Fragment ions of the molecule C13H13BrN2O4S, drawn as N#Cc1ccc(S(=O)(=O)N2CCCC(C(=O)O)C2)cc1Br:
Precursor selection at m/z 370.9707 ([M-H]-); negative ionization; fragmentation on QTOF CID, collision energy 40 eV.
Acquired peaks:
{"peakList": [[78.919, 100, "Br-"], [194.956, 13], [195.940, 6], [243.908, 5, "C7H3BrNO2S-"], [263.019, 44], [326.980, 21, "C12H12BrN2O2S-"]]}
Ion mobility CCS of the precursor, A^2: 170.0
